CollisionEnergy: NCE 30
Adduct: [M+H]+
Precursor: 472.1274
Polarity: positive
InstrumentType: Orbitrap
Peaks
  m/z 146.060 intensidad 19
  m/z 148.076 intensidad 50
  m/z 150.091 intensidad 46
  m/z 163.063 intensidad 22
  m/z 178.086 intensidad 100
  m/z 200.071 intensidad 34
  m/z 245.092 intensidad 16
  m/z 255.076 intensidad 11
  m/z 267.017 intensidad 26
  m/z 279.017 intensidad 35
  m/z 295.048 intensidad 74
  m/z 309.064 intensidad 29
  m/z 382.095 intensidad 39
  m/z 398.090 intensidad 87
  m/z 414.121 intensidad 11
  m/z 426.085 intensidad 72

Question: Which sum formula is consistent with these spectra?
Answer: C23H22ClN3O6
Question: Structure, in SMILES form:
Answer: CCOC(=O)c1nn(-c2ccccc2Cl)c(=O)cc1OCC(=O)Nc1cc(C)ccc1OC
